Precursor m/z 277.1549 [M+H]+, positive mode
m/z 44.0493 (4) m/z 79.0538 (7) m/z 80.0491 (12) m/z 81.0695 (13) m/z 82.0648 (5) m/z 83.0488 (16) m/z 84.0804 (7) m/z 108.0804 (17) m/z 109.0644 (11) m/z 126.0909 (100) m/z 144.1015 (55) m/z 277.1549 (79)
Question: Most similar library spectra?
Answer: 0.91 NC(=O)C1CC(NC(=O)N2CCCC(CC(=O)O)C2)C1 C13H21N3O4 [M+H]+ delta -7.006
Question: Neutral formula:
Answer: C15H20N2O3
Question: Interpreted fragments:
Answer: 144.1015 C7H14NO2+, 126.0909 C7H12NO+, 108.0804 C7H10N+, 83.0488 C5H7O+, 81.0695 C6H9+
Question: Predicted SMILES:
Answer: Cc1cccc(NC(=O)N2CCCC(CC(=O)O)C2)c1
Question: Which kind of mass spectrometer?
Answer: Orbitrap ID-X
Question: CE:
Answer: NCE 15/20/60 merged
